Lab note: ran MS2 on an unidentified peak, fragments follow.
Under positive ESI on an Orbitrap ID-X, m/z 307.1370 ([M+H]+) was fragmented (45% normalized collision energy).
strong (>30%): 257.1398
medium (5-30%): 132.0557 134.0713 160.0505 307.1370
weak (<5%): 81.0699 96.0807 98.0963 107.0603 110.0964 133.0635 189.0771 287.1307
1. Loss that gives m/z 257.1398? CF2
2. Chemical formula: C15H16F2N4O
3. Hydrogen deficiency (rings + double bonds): 9
4. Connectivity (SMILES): O=C(Cn1ncc2ncccc21)N1CCC2(CC1)CC2(F)F
